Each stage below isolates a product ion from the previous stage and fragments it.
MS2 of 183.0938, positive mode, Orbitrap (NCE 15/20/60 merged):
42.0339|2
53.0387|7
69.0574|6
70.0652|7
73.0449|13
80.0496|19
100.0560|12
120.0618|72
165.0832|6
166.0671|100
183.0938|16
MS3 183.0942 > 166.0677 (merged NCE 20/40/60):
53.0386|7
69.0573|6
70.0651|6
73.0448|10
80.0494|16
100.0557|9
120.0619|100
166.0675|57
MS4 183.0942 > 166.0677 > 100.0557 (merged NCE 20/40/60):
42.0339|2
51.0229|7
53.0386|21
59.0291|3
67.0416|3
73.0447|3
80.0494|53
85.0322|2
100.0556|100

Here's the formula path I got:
C6H13F2N2O2+ -(H3N)-> C6H10F2NO2+ -(CH3FO2)-> C5H7FN+
ADDUCT	[M+H]+
FORMULA	C6H12F2N2O2
SMILES	NCCCC(N)(C(=O)O)C(F)F
NAME	Eflornithine
